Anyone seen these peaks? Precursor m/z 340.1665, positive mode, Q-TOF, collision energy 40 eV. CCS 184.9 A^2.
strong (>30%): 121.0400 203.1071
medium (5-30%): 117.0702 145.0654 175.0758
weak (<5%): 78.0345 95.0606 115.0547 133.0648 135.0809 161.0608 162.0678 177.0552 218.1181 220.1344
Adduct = [M+H]+
Formula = C19H21N3O3
Smiles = O=C(Nc1cccnc1)N1CCCC1c1ccc2c(c1)OCCCO2
